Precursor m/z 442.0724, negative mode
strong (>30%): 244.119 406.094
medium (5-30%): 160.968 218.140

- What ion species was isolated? [M+Cl]-
- Possible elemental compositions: C17H19Cl2N7O (+0.5 ppm), C12H18FN7O6S (+1.6 ppm), C13H20ClFN7O3P (-1.9 ppm), C11H20ClF2N5O7 (+2.6 ppm), C14H24F3NO5S2 (-4.4 ppm); 92 CHNOPSFCl formulas within 5 ppm
- what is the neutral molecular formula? C17H19Cl2N7O
- Main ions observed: 406.094 C17H18Cl2N7O-, 244.119 C12H14N5O-, 218.140 C11H16N5-
- Compound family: Organoheterocyclic compounds / Pyrazolopyridines
- Candidate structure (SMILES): Cc1nn(C)c2nc(NNC(=O)Nc3cc(Cl)nc(Cl)c3)cc(C(C)C)c12
- Instrument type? Orbitrap ID-X
- CE: NCE 20%
